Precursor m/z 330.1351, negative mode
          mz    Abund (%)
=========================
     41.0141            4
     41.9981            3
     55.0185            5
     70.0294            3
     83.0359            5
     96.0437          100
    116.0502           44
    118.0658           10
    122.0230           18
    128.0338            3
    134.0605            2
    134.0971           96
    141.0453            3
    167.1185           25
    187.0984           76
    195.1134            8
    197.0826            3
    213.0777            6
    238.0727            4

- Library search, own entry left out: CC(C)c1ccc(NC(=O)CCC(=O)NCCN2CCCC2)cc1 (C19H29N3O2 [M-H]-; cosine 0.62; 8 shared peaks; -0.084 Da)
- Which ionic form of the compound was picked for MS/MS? [M-H]-
- Mass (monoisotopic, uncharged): 331.1433
- Deduce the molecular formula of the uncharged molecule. C19H17N5O
- Major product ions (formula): 238.0727 C12H8N5O-; 213.0777 C11H9N4O-; 187.0984 C10H11N4-; 122.0230 C4H2N4O-; 118.0658 C8H8N-; 116.0502 C8H6N-; 96.0437 C3H4N4-; 83.0359 C2H3N4-
- MS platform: Orbitrap ID-X
- CE: 60% (normalized)
